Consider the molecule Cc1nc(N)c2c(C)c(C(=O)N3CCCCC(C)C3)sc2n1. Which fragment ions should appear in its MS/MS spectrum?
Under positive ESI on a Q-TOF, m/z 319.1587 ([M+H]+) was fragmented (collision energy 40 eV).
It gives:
strong (>30%): 206.0391 319.1598 178.0441
medium (5-30%): 137.0174 165.0124 302.1330 180.0600
weak (<5%): 163.0329 112.1128 140.1078 114.1283 84.0816
CCS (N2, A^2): 180.2
